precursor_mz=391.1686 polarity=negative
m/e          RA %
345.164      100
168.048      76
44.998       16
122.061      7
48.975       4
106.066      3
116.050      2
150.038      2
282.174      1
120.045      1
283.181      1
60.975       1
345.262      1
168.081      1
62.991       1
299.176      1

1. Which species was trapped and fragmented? [M+HCOO]-
2. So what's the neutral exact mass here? 346.1715
3. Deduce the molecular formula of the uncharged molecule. C19H26N2O2S
4. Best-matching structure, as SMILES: C[S+]([O-])Cc1ccccc1NC(=O)NC1CC2CC1C1CCCC21
5. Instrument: Orbitrap ID-X
6. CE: NCE 20
